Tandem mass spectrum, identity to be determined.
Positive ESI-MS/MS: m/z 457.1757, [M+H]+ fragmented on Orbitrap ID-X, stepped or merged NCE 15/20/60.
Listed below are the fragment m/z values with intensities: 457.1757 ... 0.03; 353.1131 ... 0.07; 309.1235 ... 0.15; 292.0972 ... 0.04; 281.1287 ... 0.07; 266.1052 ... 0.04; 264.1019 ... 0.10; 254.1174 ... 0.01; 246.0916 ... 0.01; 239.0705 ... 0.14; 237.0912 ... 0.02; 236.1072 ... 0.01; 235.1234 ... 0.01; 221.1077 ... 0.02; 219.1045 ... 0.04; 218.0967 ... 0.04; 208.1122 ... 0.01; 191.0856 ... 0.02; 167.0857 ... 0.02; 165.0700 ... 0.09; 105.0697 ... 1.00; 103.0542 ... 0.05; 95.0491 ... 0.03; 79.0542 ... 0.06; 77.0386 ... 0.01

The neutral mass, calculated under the [M+H]+ assumption, is 457.1757 - 1.0073 = 456.1684 Da.
With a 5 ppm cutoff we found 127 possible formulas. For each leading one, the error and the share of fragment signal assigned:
C27H24N2O5 -0.2 ppm, 100%
C25H26F2N2O2S +0.3 ppm, 100%
C13H27ClFN10O3P +1.4 ppm, 94%
Tie-break: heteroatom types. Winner C27H24N2O5 (-0.2 ppm, RDBE 17); runner-up C25H26F2N2O2S needs more element kinds.
Explained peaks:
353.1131 C19H17N2O5+, loss of C8H8
309.1235 C18H17N2O3+, loss of C9H8O2
281.1287 C17H17N2O2+, loss of C10H8O3
264.1019 C17H14NO2+, loss of C10H11NO3
165.0700 C13H9+, loss of C14H16N2O5
105.0697 C8H9+, loss of C19H16N2O5
79.0542 C6H7+, loss of C21H18N2O5
Proposed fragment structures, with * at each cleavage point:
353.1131 *OC(=O)Nc1c(C)noc1-c1ccc(-c2ccc(CC(=O)O)cc2)cc1
309.1235 *Nc1c(C)noc1-c1ccc(-c2ccc(CC(=O)O)cc2)cc1
165.0700 *Cc1ccc(-c2ccc(*)cc2)cc1
105.0697 *C(C)c1ccccc1
Taken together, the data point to Cc1noc(-c2ccc(-c3ccc(CC(=O)O)cc3)cc2)c1NC(=O)OC(C)c1ccccc1 (C27H24N2O5).
